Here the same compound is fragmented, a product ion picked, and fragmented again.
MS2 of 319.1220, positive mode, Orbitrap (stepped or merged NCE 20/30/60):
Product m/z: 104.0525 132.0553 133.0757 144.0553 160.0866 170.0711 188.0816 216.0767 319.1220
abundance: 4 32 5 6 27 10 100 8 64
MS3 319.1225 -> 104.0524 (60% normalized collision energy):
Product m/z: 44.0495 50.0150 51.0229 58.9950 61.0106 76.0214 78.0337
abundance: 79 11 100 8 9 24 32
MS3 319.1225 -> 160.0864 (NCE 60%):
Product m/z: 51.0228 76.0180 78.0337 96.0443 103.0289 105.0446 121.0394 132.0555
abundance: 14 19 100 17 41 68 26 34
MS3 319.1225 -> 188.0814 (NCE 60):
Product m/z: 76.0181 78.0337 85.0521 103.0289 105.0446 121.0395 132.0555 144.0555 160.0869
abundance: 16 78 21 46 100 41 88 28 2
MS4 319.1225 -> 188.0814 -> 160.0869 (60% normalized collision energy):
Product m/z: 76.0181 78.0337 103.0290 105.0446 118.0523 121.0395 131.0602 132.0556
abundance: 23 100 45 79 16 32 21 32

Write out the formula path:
C15H19N4O2S+ -(C11H9N3O2)-> C4H10NS+
C15H19N4O2S+ -(C6H9NO2S)-> C9H10N3+
C15H19N4O2S+ -(C5H9NOS)-> C10H10N3O+ -(CO)-> C9H10N3+
{"adduct": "[M+H]+", "formula": "C15H18N4O2S", "smiles": "C1(C(=O)N2CCSCC2)CN(c2ncccc2C#N)CCO1"}
